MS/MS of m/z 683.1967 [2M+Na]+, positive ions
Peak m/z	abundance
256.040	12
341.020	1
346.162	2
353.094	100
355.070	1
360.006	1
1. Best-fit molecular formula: C17H18N2O3S
2. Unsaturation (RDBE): 10
3. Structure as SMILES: Cc1ccc(-c2nc(CC(=O)N3CCCC3C(=O)O)cs2)cc1
4. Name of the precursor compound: (2R)-1-{2-[2-(4-methylphenyl)-1,3-thiazol-4-yl]acetyl}pyrrolidine-2-carboxylic acid
5. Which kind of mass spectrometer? Bruker timsTOF Pro 2
6. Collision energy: 40 eV
7. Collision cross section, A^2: 236.5
